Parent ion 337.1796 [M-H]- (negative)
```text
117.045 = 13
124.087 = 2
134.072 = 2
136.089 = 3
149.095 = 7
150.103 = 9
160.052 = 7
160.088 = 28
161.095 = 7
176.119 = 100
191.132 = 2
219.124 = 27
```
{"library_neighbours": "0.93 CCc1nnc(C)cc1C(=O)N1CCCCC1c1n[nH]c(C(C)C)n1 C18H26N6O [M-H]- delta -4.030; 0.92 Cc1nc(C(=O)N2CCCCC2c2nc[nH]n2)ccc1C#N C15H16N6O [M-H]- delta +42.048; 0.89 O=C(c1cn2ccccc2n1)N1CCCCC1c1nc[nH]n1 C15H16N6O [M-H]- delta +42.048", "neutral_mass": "338.1855", "formula": "C18H22N6O", "fragments": "219.124 C11H15N4O-; 176.119 C10H14N3-; 160.088 C9H10N3-", "name": "2-methyl-6-{2-[5-(propan-2-yl)-1H-1,2,4-triazol-3-yl]piperidine-1-carbonyl}pyridine-3-carbonitrile", "smiles": "Cc1nc(C(=O)N2CCCCC2c2n[nH]c(C(C)C)n2)ccc1C#N", "instrument": "Bruker timsTOF Pro 2", "collision_energy": "40 eV", "ccs": "189.3"}
